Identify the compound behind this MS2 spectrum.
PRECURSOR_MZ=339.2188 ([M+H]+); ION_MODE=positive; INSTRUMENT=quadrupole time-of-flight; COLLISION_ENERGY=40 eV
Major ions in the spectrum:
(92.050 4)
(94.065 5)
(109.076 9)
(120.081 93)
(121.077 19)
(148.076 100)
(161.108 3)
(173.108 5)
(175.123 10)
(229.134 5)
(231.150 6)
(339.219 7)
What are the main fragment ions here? 175.123 C11H15N2+; 148.076 C9H10NO+; 121.077 C7H9N2+; 120.081 C8H10N+; 109.076 C6H9N2+
Which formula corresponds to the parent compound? C20H26N4O
Calculate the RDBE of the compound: 10
Functional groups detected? amide; tertiary amine; aniline nitrogen; benzene ring; pyridine; pyrrolidine
Candidate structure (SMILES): C(=O)(NC)c1ccc(CN2CCC(CNc3cccc(C)n3)C2)cc1
